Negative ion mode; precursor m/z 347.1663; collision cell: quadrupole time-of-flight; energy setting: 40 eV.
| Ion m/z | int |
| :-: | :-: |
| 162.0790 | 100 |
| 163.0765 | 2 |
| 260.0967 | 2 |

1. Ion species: [M-H]-
2. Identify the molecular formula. C16H24N6OS
3. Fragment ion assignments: 162.0790 C7H8N5-
4. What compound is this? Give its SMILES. Cc1nc(NCC2(N3CCOCC3)CCSC2)c2cnn(C)c2n1
